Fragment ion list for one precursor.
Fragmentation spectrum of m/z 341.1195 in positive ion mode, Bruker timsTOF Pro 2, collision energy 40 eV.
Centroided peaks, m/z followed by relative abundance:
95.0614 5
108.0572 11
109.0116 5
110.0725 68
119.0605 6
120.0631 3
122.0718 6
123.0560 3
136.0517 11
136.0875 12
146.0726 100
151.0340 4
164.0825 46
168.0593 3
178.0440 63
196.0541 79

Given [M+H]+, one obtains M = 341.1195 - 1.0073 = 340.1122 Da.
Formula: C16H16N6OS, +4.7 ppm, RDBE 12 (one of 80 candidates at 10 ppm).
Going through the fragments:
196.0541 C8H10N3OS+, loss of C8H7N3
178.0440 C8H8N3S+, loss of C8H9N3O
164.0825 C8H10N3O+, loss of C8H7N3S
146.0726 C8H8N3+, loss of C8H9N3OS
110.0725 C5H8N3+, loss of C11H9N3OS
Proposed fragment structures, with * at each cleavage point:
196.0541 *SC1CCN(c2cnn(C)c2)C1=O
178.0440 *Sc1ncn(-c2ccccc2)n1
164.0825 *C1CCN(c2cnn(C)c2)C1=O
146.0726 *c1ncn(-c2ccccc2)n1
Hence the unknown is Cn1cc(N2CCC(Sc3ncn(-c4ccccc4)n3)C2=O)cn1, corresponding to C16H16N6OS.
